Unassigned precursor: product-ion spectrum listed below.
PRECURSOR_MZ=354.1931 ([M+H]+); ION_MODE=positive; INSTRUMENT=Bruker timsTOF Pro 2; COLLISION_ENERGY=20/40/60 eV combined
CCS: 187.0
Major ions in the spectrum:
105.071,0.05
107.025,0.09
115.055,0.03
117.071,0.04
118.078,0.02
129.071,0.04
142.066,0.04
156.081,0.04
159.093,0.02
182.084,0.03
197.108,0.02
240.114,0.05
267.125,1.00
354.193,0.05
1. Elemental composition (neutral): C19H23N5O2
2. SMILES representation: Cc1ccc(C(CNc2ncnc3onc(C)c23)N2CCOCC2)cc1
3. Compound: 3-methyl-N-[2-(4-methylphenyl)-2-(morpholin-4-yl)ethyl]-[1,2]oxazolo[5,4-d]pyrimidin-4-amine
